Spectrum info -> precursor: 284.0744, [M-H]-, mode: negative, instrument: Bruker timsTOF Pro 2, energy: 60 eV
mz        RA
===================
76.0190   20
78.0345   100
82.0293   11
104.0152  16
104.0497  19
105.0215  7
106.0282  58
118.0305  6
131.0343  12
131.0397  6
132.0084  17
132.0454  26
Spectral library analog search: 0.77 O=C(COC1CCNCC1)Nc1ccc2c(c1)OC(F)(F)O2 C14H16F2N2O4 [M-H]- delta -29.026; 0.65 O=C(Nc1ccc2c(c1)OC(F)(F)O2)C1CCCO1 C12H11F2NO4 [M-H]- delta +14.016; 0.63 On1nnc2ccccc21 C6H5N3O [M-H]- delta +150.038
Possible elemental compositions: C13H13F2NO4 (+1.4 ppm), C16H15NO2S (-2.4 ppm), C10H14F3NO5 (-2.6 ppm), C11H18F3NS2 (-5.6 ppm), C13H16FNO3S (-6.4 ppm); 31 CHNOPSFCl formulas within 10 ppm
Predicted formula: C13H13F2NO4
Q: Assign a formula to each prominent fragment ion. 132.0454 C8H6NO-, 132.0084 C7H2NO2-, 106.0282 C6H4NO-, 82.0293 C4H4NO-, 78.0345 C5H4N-, 76.0190 C5H2N-
Identify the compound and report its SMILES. C=CCOC(C)C(=O)Nc1ccc2c(c1)OC(F)(F)O2
